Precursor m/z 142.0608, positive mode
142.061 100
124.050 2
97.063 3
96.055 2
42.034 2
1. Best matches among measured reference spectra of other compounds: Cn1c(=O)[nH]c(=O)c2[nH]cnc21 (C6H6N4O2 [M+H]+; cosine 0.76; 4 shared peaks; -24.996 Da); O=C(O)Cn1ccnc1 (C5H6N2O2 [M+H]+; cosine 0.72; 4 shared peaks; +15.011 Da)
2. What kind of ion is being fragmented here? [M+H]+
3. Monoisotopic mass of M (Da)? 141.0538
4. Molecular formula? C5H7N3O2
5. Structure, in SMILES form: Cn1nncc1CC(=O)O
6. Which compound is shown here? 2-(1-methyl-1H-1,2,3-triazol-5-yl)acetic acid
7. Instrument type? Orbitrap ID-X
8. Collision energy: NCE 20%
